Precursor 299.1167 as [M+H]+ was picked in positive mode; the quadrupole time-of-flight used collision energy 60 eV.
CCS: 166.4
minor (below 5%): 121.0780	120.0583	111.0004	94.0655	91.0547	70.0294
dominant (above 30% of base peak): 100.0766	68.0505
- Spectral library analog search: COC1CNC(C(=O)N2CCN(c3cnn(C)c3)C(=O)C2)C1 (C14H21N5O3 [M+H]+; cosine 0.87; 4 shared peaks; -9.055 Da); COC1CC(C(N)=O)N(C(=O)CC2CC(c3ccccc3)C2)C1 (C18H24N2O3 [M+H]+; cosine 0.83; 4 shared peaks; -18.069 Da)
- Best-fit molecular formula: C14H19ClN2O3
- Key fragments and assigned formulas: 111.0004 C6H4Cl+, 100.0766 C5H10NO+, 91.0547 C7H7+, 68.0505 C4H6N+
- Compute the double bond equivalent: 6
- Tentative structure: COC1CNC(C(=O)NCCOc2ccc(Cl)cc2)C1
